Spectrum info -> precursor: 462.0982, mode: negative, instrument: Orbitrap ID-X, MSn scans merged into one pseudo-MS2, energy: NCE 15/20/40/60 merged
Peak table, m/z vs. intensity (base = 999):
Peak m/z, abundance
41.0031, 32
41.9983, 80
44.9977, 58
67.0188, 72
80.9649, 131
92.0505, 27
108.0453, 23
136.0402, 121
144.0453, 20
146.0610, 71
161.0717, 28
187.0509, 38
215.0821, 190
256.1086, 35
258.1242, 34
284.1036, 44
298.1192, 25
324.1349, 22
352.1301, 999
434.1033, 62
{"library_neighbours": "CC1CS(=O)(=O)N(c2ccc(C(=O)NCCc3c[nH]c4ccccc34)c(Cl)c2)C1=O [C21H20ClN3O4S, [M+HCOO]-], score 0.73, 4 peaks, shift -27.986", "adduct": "[M+HCOO]-", "candidate_formulas": "C19H19N3O6S (+1.3 ppm), C13H18ClFN9O2P (+1.5 ppm), C11H23F4N3O5S2 (-3.7 ppm), C17H17Cl2N9 (+3.8 ppm); 108 CHNOPSFCl formulas within 5 ppm", "formula": "C19H19N3O6S", "fragments": "352.1301 C19H18N3O4-; 215.0821 C12H11N2O2-; 136.0402 C7H6NO2-", "groups": "amide; lactam; sulfonamide; benzene ring; piperazine; furan", "smiles": "O=C(c1cccc(N2C(=O)CCS2(=O)=O)c1)N1CCN(C(=O)c2ccco2)CC1"}
